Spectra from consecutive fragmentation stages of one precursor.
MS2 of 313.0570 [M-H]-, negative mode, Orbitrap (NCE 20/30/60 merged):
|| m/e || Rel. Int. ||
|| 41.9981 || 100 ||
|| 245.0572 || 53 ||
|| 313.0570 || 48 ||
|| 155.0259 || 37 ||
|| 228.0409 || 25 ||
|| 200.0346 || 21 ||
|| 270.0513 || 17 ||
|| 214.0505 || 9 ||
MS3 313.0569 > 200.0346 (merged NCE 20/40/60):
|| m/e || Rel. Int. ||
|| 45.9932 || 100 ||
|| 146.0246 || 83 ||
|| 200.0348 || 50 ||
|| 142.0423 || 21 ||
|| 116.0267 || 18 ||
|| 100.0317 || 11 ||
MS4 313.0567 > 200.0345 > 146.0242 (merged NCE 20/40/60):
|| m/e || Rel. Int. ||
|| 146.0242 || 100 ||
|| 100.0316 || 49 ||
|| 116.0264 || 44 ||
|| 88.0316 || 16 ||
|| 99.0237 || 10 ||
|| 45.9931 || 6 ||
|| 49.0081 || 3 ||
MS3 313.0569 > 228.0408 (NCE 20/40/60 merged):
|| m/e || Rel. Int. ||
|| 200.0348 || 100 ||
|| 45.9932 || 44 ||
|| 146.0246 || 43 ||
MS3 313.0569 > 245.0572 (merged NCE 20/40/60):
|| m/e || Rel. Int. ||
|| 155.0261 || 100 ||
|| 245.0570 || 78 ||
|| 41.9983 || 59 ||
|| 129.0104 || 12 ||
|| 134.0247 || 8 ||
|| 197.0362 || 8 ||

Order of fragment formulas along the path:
C14H9N4O5- -(C3H3N3O2)-> C11H6NO3- -(C3H2O)-> C8H4NO2-
C14H9N4O5- -(C3H3NO2)-> C11H6N3O3-
- Molecular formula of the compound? C14H10N4O5
- Propose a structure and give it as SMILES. O=C1CN(N=Cc2ccc(-c3ccc([N+](=O)[O-])cc3)o2)C(=O)N1
- What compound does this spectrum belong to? dantrolene
